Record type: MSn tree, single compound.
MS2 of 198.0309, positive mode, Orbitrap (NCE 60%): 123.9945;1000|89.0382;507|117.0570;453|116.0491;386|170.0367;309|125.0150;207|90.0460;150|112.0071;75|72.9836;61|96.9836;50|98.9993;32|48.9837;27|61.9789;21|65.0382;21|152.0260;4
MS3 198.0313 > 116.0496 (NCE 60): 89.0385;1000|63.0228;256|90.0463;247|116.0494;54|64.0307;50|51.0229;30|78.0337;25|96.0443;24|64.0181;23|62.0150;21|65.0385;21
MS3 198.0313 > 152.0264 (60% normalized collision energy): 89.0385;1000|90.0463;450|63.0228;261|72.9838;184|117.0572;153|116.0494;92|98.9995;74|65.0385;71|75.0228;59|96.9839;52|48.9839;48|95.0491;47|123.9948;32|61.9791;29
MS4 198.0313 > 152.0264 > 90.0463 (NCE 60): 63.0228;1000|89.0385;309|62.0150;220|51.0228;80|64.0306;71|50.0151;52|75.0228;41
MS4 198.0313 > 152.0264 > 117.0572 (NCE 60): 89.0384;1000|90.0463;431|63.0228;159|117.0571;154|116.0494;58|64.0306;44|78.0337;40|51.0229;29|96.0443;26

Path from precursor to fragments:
C9H9ClNO2+ -(CH3ClO2)-> C8H6N+
C9H9ClNO2+ -(CH2O2)-> C8H7ClN+ -(Cl)-> C8H7N+
Fragmented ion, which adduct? [M+H]+
Neutral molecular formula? C9H8ClNO2
Structure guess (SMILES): O=C(O)c1cc(C2CC2)c(Cl)cn1
What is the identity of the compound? 5-chloro-4-cyclopropylpyridine-2-carboxylic acid
